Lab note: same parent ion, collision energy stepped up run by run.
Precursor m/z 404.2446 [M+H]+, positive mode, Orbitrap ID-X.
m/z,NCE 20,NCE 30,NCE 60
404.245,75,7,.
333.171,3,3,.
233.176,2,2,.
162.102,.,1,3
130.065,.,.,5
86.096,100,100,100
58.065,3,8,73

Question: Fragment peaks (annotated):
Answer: 86.096 C5H12N+, 58.065 C3H8N+
Question: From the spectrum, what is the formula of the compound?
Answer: C24H29N5O
Question: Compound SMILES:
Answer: Cc1nc2cc(NC(=O)CCc3c[nH]c4ccccc34)ccc2n1CCCN(C)C
